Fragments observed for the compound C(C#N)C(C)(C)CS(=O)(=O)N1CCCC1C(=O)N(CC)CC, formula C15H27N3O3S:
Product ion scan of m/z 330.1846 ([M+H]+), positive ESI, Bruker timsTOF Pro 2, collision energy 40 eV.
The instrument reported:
major, 30-100%: [229.1012 [C10H17N2O2S+]	102.0921 [C5H12NO+]	96.0815 [C6H10N+]	70.0664 [C4H8N+]]
moderate, 5-30%: [165.1388	79.0553 [C6H7+]]
minor, 0-5%: [134.0272 [C4H8NO2S+]	81.0579 [C5H7N+]	80.0501 [C5H6N+]	77.0393 [C6H5+]	74.0972 [C4H12N+]	69.0706 [C5H9+]	68.0504 [C4H6N+]]
